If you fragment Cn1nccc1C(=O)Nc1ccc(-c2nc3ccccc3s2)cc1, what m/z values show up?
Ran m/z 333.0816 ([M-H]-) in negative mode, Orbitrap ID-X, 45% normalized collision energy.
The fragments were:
mass = [41.9984, 52.0192, 54.0348, 81.0458, 225.0492, 251.0284, 333.0815]
ab = [0.18, 0.03, 0.87, 1.00, 0.23, 0.25, 0.22]
ion = ["CNO-", "C3H2N-", "", "C4H5N2-", "C13H9N2S-", "C14H7N2OS-", "C18H13N4OS-"]
